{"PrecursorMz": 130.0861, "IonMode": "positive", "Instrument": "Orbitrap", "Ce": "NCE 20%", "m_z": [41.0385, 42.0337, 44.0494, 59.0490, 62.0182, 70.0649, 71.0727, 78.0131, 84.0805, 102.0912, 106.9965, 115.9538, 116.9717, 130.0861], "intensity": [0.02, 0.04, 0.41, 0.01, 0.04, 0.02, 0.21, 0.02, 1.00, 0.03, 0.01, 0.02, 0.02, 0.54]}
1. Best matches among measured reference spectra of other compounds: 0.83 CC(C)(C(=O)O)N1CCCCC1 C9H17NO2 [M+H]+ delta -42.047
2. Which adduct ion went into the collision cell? [M+H]+
3. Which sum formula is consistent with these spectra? C6H11NO2
4. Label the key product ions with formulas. 102.0912 C5H12NO+; 84.0805 C5H10N+; 71.0727 C4H9N+; 44.0494 C2H6N+; 42.0337 C2H4N+
5. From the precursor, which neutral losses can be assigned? CO (carbon monoxide) to 102.0912; CH2O2 (formic acid (or H2O + CO)) to 84.0805
6. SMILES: CN(CC(=O)O)C1CC1
